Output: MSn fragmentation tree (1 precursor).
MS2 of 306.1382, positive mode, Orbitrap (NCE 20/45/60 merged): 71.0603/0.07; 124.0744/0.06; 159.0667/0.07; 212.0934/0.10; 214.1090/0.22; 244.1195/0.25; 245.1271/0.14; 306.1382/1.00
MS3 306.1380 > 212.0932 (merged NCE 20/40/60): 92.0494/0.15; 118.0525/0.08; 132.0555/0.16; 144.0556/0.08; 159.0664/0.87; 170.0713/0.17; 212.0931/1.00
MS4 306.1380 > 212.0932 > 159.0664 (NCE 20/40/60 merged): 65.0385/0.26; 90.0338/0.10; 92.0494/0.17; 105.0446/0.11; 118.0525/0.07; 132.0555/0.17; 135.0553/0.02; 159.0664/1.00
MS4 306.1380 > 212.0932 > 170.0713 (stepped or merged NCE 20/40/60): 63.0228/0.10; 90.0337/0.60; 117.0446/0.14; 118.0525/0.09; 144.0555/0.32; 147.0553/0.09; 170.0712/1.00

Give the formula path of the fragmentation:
C14H20N5OS+ -(C3H10OS)-> C11H10N5+ -(C3H3N)-> C8H7N4+
C14H20N5OS+ -(C3H10OS)-> C11H10N5+ -(CH2N2)-> C10H8N3+
Which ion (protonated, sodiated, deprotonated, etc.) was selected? [M+H]+
Chemical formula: C14H19N5OS
Molecule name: 6-[1-(ethylsulfanyl)ethyl]-N-(2-methoxyphenyl)-1,3,5-triazine-2,4-diamine
Proposed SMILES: CCSC(C)c1nc(N)nc(Nc2ccccc2OC)n1
